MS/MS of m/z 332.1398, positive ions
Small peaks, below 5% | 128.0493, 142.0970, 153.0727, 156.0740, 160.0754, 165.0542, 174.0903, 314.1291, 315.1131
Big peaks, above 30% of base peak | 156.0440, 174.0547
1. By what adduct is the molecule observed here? [M+H]+
2. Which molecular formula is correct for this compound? C20H17N3O2
3. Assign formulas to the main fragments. 315.1131 C20H15N2O2+; 314.1291 C20H16N3O+; 174.0547 C10H8NO2+; 156.0440 C10H6NO+
4. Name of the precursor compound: 1-(quinoline-8-carbonyl)-1,2,3,4-tetrahydroquinoline-5-carboxamide
5. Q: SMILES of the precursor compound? N1(C(=O)c2cccc3cccnc23)CCCc2c(C(N)=O)cccc21
6. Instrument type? Orbitrap ID-X
7. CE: NCE 30%
